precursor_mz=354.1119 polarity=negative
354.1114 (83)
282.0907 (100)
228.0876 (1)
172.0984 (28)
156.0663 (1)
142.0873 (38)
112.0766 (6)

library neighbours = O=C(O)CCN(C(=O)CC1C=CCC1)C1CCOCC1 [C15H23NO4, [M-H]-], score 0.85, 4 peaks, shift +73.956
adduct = [M-H]-
formula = C17H22ClNO5
fragments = 282.0907 C14H17ClNO3-, 172.0984 C8H14NO3-, 142.0873 C7H12NO2-, 112.0766 C6H10NO-
rdbe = 7
smiles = O=C(O)CCN(C(=O)COCc1ccccc1Cl)C1CCOCC1
instrument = Bruker timsTOF Pro 2
collision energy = 20 eV
ccs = 185.4
